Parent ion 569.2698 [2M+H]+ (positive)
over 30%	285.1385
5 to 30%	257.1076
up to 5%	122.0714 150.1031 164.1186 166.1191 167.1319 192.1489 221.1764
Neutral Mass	284.1307
Formula	C12H20N4O2S
Rdbe	5
Groups	sulfonamide
Smiles	C=CCCS(=O)(=O)NCc1nnc(C2CCC2)n1C
Instrument	Bruker timsTOF Pro 2
Collision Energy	stepped 20/40/60 eV
Ccs	282.4
